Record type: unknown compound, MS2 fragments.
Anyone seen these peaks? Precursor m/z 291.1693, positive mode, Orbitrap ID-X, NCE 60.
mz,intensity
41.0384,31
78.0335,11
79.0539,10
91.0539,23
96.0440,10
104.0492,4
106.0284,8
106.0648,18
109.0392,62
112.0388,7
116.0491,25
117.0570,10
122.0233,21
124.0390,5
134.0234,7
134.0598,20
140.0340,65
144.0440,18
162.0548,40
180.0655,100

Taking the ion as [M+H]+, the neutral mass is 291.1693 - 1.0073 = 290.1620 Da.
8 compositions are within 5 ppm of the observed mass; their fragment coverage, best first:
C16H22N2O3 -3.5 ppm, 100%
C10H23N6O2P 0.0 ppm, 44%
C9H19FN8O2 +1.8 ppm, 37%
C14H21F3N2O +4.9 ppm, 33%
C14H24F2N2S -2.8 ppm, 32%
C16H22N2O3 was retained as the molecular formula: -3.5 ppm, RDBE 7, best fragment agreement.
Proposed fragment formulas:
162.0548 C9H8NO2+, loss of C7H15NO
122.0233 C6H4NO2+, loss of C10H19NO
116.0491 C8H6N+, loss of C8H17NO3
109.0392 C5H5N2O+, loss of C11H18O2
41.0384 C3H5+, loss of C13H18N2O3
Fragments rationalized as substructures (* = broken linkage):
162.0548 *C(=O)c1cccn(C2CC2)c1=O
122.0233 *C(=O)c1cccn(*)c1=O
Assigned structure CC1CN(C(=O)c2cccn(C3CC3)c2=O)C(C)C(C)O1; molecular formula C16H22N2O3.
